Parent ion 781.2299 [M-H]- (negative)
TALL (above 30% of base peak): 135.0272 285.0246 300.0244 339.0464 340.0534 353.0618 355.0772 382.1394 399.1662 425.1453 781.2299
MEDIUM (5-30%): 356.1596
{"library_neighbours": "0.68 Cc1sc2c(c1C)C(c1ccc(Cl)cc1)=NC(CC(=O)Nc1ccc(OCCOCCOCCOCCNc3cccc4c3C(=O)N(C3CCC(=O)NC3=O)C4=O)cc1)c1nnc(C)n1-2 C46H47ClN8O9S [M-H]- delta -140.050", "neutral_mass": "782.2402", "formula": "C39H39ClN8O6S", "groups": "amide, imide, benzene ring, thiophene, aryl chloride", "smiles": "N1C(=O)CCC(N2C(=O)c3cccc(CNC(=O)CCCCCNC(=O)CC4N=C(c5ccc(Cl)cc5)c5c(sc(C)c5C)-n5c(C)nnc54)c3C2=O)C1=O", "name": "PROTAC BET Degrader-10", "instrument": "Orbitrap ID-X, MSn scans merged into one pseudo-MS2", "collision_energy": "stepped or merged NCE 20/30/40/60"}
